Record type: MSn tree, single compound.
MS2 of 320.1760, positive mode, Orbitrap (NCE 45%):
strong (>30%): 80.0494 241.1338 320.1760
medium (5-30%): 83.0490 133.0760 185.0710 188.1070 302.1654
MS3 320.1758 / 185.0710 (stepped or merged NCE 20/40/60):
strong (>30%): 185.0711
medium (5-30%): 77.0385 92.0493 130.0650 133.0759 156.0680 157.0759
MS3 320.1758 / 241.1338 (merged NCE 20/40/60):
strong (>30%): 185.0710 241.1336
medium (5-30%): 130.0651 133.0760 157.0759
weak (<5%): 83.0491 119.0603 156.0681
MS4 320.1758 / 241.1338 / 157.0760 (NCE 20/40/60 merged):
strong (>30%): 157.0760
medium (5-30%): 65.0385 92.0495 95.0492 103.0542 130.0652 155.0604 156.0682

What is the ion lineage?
C20H22N3O+, minus C9H13N gives C11H9N2O+
C20H22N3O+, minus C5H5N gives C15H17N2O+, minus C5H8O gives C10H9N2+
Q: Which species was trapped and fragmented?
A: [M+H]+
Q: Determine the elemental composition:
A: C20H21N3O
Q: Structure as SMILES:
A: CC1(C)CC(=O)C2=C(C1)Nc1ccccc1NC2c1ccccn1
